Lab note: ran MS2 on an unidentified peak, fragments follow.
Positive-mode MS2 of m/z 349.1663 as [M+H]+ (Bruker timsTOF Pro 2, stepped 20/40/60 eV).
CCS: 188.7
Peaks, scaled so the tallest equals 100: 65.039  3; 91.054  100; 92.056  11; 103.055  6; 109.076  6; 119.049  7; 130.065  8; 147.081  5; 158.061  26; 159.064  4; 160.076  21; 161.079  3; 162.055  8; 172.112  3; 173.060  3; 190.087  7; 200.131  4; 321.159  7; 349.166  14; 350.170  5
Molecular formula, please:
C20H20N4O2
Compound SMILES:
c1(Cn2cc(C(=O)N3CCC(Oc4ccccc4)C3)nn2)ccccc1
